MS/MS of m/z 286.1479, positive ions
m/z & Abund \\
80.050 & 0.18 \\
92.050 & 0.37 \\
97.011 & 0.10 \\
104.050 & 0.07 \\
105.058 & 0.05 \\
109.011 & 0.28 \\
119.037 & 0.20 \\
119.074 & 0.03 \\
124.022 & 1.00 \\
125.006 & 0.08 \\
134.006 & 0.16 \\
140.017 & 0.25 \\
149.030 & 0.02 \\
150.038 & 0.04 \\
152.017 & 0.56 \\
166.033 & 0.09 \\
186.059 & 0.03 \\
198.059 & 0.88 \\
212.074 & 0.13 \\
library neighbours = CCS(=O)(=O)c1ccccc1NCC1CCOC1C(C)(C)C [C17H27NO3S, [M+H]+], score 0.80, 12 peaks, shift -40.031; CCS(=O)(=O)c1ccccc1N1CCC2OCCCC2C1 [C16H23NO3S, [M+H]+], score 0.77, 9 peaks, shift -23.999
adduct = [M+H]+
neutral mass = 285.1399
candidate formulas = C14H21ClFN3 (-0.6 ppm), C9H18F3N5O2 (-2.2 ppm), C14H23NO3S (+2.7 ppm), C9H24ClN5OS (+5.7 ppm), C11H21F2NO5 (+6.5 ppm); 17 CHNOPSFCl formulas within 10 ppm
formula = C14H23NO3S
fragments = 198.059 C9H12NO2S+, 152.017 C7H6NOS+, 124.022 C6H6NS+
groups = sulfone, alcohol, aniline nitrogen, benzene ring
smiles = CCS(=O)(=O)c1ccccc1NCC(O)C(C)(C)C
instrument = Bruker timsTOF Pro 2
collision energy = 40 eV
ccs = 166.0
